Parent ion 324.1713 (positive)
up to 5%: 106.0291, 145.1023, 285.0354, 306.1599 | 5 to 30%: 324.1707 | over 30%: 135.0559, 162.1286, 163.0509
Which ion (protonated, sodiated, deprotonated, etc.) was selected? [M+H]+. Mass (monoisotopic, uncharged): 323.1634. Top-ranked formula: C19H21N3O2. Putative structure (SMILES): Cc1ccccc1C1CCN(C(=O)CNC(=O)c2ccccn2)C1. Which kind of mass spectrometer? Bruker timsTOF Pro 2. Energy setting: 20 eV. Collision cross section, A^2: 181.1.
